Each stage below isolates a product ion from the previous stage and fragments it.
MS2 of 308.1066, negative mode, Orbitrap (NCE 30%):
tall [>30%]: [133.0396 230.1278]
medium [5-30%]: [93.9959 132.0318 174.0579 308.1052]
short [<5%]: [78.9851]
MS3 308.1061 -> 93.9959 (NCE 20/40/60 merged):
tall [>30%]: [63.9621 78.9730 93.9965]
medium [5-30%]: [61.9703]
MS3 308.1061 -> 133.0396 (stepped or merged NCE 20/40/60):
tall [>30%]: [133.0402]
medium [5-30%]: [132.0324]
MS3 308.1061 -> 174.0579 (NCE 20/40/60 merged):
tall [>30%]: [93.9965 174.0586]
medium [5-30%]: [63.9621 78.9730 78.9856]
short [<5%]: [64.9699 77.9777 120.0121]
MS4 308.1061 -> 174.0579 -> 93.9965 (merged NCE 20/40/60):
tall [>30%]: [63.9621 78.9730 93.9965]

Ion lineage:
C14H18N3O3S- -(C13H14N2O)-> CH4NO2S-
ADDUCT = [M-H]-
FORMULA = C14H19N3O3S
SMILES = CS(=O)(=O)N1CCC(CNc2nc3ccccc3o2)CC1
